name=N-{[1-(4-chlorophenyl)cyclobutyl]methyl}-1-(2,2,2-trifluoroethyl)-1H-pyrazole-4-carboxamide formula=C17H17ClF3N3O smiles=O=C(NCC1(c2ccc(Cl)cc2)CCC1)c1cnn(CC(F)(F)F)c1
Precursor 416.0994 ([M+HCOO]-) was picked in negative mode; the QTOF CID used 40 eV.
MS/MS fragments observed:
82.010 = 5, 89.014 = 6 = C5HN2-, 109.020 = 88 = C5H2FN2-, 122.022 = 5, 129.027 = 100 = C5H3F2N2-, 129.071 = 5 = C10H9-, 149.033 = 72 = C5H4F3N2-, 165.048 = 33 = C10H10Cl-, 184.033 = 4, 220.054 = 3, 342.063 = 32 = C15H12ClF3N3O-, 343.085 = 5, 350.089 = 11, 370.092 = 58 = C17H16ClF3N3O-
CCS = 192.2
